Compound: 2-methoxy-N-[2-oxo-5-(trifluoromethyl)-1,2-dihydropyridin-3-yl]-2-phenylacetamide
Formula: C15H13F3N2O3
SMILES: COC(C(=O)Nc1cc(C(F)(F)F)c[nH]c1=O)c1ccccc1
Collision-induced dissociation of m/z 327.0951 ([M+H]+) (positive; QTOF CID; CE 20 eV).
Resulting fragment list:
295.069 999
267.074 573
121.065 501
252.063 22
